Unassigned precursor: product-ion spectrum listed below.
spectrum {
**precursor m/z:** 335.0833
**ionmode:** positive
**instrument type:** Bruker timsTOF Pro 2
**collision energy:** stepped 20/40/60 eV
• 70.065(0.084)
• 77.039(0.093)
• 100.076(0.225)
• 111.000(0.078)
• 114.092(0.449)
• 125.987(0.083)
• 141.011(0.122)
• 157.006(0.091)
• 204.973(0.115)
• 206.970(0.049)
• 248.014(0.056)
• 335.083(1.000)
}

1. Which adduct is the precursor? [M+H]+
2. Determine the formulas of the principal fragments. 204.973 C7H6ClO3S+; 141.011 C7H6ClO+; 114.092 C6H12NO+; 100.076 C5H10NO+; 77.039 C6H5+
3. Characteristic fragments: 100.076 = methylene-morpholinium, 77.039 = phenyl
4. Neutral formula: C13H19ClN2O4S
5. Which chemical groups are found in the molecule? methoxy; tertiary amine; sulfonamide; benzene ring; morpholine; aryl chloride
6. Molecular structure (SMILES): COc1cc(S(=O)(=O)NCCN2CCOCC2)ccc1Cl
